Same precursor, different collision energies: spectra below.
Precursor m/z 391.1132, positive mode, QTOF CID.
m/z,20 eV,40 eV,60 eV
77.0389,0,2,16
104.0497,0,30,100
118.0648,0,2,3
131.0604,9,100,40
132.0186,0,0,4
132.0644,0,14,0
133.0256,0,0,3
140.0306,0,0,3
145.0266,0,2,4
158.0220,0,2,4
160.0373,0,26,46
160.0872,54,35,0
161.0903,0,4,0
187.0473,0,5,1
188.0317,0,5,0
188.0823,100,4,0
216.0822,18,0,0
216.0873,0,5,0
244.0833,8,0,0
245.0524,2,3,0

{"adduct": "[M+H]+", "fragments": "160.0373 C7H5F3N+, 77.0389 C6H5+", "formula": "C17H13F3N6O2", "smiles": "O=C(Cn1nnc(-c2ccccc2)n1)NCC(=O)Nc1ccc(F)c(F)c1F"}
